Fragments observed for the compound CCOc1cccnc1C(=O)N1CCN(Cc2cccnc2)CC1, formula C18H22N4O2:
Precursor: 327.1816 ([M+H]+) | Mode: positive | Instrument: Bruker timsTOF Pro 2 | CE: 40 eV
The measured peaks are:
78.0352[8]
92.0504[8]
93.0582[3]
94.0662[26]
104.0504[12]
121.0406[4]
122.0607[100]
132.0452[5]
150.0556[31]
165.0666[3]
193.0976[5]
234.1235[4]
